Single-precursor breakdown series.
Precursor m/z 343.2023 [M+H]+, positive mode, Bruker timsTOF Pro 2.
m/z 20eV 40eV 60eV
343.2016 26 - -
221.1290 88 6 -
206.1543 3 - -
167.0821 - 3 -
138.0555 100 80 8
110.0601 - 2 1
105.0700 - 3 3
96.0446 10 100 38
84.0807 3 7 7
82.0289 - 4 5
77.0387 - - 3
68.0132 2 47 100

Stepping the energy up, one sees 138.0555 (C7H8NO2+) lose its lead to 68.0132 (C3H2NO+).
Can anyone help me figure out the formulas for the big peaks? 221.1290 C12H17N2O2+; 138.0555 C7H8NO2+; 96.0446 C5H6NO+; 68.0132 C3H2NO+. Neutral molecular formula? C20H26N2O3. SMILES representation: C1CN(C(=O)c2c(CC)noc2C)CCC1Oc1c(C)cccc1C.
